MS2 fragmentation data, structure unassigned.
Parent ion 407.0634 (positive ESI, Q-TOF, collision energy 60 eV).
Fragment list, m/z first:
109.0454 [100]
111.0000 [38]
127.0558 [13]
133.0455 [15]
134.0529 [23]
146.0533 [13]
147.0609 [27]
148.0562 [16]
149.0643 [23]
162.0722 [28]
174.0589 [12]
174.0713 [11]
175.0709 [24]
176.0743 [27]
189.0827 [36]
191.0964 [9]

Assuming [M+H]+, what neutral mass results? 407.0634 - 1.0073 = 406.0561 Da.
Taking C19H16ClFN2O3S from the 269 candidates at 10 ppm (+1.7 ppm error, RDBE 12).
Formulas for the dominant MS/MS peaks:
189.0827 C11H10FN2+, loss of C8H7ClO3S
147.0609 C10H8F+, loss of C9H9ClN2O3S
134.0529 C9H7F+, loss of C10H10ClN2O3S
111.0000 C6H4Cl+, loss of C13H13FN2O3S
109.0454 C7H6F+, loss of C12H11ClN2O3S; fluorobenzyl
The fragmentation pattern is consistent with Cc1ccc(F)cc1C1(c2noc(CS(=O)(=O)c3ccc(Cl)cc3)n2)CC1, formula C19H16ClFN2O3S.
